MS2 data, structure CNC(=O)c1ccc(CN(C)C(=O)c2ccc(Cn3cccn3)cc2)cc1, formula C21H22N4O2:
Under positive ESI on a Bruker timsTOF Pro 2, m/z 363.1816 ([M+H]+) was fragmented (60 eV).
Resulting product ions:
[89.0388,0.043]; [90.0470,0.086]; [91.0548,1.000]; [105.0343,0.076]; [118.0420,0.056]; [119.0499,0.300]; [120.0817,0.203]; [146.0607,0.057]; [157.0764,0.050]; [165.0706,0.048]; [166.0776,0.048]; [177.1026,0.048]
